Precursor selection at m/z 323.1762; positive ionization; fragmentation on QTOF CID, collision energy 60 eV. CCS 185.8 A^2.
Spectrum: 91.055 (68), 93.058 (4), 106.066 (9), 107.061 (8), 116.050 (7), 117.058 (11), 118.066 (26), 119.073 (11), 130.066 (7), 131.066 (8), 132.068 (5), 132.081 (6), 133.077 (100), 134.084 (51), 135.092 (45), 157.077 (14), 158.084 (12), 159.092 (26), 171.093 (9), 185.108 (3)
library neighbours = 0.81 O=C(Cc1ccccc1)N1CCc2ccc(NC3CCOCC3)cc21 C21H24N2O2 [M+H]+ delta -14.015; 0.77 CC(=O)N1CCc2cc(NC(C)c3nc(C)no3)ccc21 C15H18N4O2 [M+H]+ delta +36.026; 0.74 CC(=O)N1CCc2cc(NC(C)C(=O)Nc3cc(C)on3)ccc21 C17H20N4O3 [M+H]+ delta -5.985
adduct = [M+H]+
formula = C20H22N2O2
precursor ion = C20H23N2O2+
fragments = 159.092 C10H11N2+; 158.084 C10H10N2+; 157.077 C10H9N2+; 135.092 C8H11N2+; 134.084 C8H10N2+; 133.077 C8H9N2+; 118.066 C8H8N+; 91.055 C7H7+
diagnostic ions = 91.055 = benzyl/tropylium
groups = amide, aniline nitrogen, benzene ring
smiles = c1(CC(=O)N2CCc3ccc(NC4CCOC4)cc32)ccccc1
name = 1-{6-[(oxolan-3-yl)amino]-2,3-dihydro-1H-indol-1-yl}-2-phenylethan-1-one
